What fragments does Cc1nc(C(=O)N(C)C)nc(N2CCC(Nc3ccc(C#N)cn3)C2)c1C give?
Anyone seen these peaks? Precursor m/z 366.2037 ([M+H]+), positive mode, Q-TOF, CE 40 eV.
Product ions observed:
122.0720,10.9 (C6H8N3+); 134.0722,6.5 (C7H8N3+); 144.0563,38.7 (C8H6N3+); 155.0609,10.2 (C10H7N2+); 163.0984,25.6 (C8H11N4+); 170.0720,5.0 (C10H8N3+); 172.0874,100.0 (C10H10N3+); 174.1032,33.1 (C10H12N3+); 175.1022,6.8; 176.1056,8.7; 195.1252,16.6 (C9H15N4O+); 207.1244,5.9 (C10H15N4O+); 247.1557,34.5 (C13H19N4O+); 265.1196,9.2 (C14H13N6+); 293.1512,20.5 (C16H17N6+); 366.2043,27.1 (C19H24N7O+)
